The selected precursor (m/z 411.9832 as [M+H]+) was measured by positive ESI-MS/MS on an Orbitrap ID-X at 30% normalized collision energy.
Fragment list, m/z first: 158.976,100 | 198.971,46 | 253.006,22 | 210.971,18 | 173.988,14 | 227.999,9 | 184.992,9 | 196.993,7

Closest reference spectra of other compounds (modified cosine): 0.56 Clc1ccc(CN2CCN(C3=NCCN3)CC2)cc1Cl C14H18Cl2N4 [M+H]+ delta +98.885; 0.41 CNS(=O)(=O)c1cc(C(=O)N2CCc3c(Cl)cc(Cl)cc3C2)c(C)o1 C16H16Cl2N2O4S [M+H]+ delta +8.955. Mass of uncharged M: 410.9751. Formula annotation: C19H13Cl4NO. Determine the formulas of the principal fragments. 253.006 C12H9Cl2NO+; 227.999 C10H8Cl2NO+; 210.971 C10H5Cl2O+; 198.971 C9H5Cl2O+; 196.993 C10H7Cl2+; 184.992 C9H7Cl2+. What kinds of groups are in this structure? ketone, secondary amine, benzene ring, aryl chloride. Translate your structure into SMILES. O=C1C(=Cc2ccc(Cl)c(Cl)c2)CNCC1=Cc1ccc(Cl)c(Cl)c1.
